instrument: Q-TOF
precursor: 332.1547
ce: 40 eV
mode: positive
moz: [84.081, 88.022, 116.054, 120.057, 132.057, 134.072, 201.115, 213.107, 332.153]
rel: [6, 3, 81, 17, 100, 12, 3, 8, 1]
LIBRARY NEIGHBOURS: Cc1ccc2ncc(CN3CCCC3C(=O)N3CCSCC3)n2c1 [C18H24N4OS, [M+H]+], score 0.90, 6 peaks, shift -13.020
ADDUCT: [M+H]+
FORMULA: C16H21N5OS
SMILES: O=C(C1CCCN1Cc1cn2cccnc2n1)N1CCSCC1
